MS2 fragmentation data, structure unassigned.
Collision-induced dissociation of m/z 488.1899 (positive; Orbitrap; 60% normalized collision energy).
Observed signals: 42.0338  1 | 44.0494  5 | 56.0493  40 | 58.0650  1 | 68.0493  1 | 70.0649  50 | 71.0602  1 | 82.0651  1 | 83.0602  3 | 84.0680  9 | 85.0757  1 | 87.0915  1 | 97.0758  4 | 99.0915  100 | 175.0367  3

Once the [M+H]+ adduct is accounted for, M = 488.1899 - 1.0073 = 487.1826 Da.
Of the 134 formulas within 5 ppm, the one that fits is C24H24F3N5O3 (-1.0 ppm, RDBE 14).
Candidate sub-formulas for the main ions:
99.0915 C5H11N2+, loss of C19H14F3N3O3
97.0758 C5H9N2+, loss of C19H16F3N3O3
84.0680 C4H8N2+, loss of C20H17F3N3O3
83.0602 C4H7N2+, loss of C20H18F3N3O3
70.0649 C4H8N+, loss of C20H17F3N4O3
56.0493 C3H6N+, loss of C21H19F3N4O3
44.0494 C2H6N+, loss of C22H19F3N4O3
Suggested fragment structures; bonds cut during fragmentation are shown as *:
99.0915 *CN1CCNCC1
97.0758 *CN1CCNCC1
84.0680 *N1CCNCC1
83.0602 *N1CCNCC1
Taken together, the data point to Cc1cc(-c2nc(CN3CCNCC3)no2)cc2c1C(=O)N(Cc1ccc(OC(F)(F)F)cc1)C2 (C24H24F3N5O3).
